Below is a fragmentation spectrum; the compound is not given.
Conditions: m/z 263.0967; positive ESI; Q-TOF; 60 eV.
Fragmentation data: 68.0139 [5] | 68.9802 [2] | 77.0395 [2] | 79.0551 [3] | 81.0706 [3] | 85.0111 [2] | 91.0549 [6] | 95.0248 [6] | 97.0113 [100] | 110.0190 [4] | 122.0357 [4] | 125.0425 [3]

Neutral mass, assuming [M+H]+: 263.0967 - 1.0073 = 262.0894 Da.
Candidates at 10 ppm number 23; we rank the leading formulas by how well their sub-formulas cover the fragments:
C9H15FN4O2S -2.1 ppm, 100%
C12H14N4OS +2.3 ppm, 100%
C10H19N2O2PS -4.1 ppm, 100%
C11H19ClN2OS -4.7 ppm, 100%
C9H12F2N4O3 +6.4 ppm, 99%
Rather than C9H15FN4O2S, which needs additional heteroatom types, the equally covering C12H14N4OS is selected (+2.3 ppm, RDBE 8).
How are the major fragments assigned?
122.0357 C5H4N3O+, loss of C7H11NS
110.0190 C6H6S+, loss of C6H9N4O
97.0113 C5H5S+, loss of C7H10N4O
Likely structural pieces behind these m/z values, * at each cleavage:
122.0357 *C(=O)c1cncnc1N
110.0190 *CC(*)c1cccs1
97.0113 *C(*)c1cccs1
In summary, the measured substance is N(C(=O)c1cncnc1N)C(CC)c1cccs1, of composition C12H14N4OS.
Exact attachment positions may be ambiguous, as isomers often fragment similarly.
